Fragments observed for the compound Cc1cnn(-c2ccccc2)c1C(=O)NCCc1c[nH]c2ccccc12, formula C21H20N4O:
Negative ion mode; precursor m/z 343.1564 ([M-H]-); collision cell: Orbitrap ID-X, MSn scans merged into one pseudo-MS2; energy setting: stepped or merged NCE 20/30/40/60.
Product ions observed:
40.0190 = 3 <C2H2N->
41.9981 = 41 <CNO->
64.0188 = 14 <C4H2N->
65.0142 = 3
92.0502 = 90
116.0500 = 4 <C8H6N->
157.0763 = 100 <C10H9N2->
159.0919 = 13 <C10H11N2->
200.0814 = 25 <C11H10N3O->
343.1541 = 64 <C21H19N4O->
